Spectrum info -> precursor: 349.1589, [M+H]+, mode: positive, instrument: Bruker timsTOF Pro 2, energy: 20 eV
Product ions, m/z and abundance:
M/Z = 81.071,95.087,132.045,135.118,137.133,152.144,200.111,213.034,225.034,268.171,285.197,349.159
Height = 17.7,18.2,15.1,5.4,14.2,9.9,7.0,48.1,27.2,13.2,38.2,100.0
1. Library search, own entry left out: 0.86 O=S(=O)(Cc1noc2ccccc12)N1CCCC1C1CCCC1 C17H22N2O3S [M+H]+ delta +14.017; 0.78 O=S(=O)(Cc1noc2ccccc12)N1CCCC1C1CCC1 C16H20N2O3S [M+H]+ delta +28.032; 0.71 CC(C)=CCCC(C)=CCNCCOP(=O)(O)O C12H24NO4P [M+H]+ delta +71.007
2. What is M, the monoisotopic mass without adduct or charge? 348.1508
3. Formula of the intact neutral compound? C18H24N2O3S
4. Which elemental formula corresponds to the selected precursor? C18H25N2O3S+
5. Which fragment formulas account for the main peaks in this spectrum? 152.144 C10H18N+; 137.133 C10H17+; 132.045 C8H6NO+; 95.087 C7H11+; 81.071 C6H9+
6. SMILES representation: O=S(=O)(Cc1noc2ccccc12)N1CCCC1C1CCCCC1
